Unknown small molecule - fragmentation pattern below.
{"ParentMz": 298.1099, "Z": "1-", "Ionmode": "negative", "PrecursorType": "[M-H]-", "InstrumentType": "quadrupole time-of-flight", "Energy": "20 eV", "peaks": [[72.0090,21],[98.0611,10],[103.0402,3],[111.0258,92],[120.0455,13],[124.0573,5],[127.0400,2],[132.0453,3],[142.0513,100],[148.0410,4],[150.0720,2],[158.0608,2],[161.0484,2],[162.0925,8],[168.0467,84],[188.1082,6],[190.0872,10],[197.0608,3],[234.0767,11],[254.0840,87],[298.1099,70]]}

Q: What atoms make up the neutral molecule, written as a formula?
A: C14H18FNO5
Q: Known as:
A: (2S,3R)-2-[2-(2-fluorophenoxy)butanamido]-3-hydroxybutanoic acid
Q: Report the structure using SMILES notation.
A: CCC(Oc1ccccc1F)C(=O)NC(C(=O)O)C(C)O
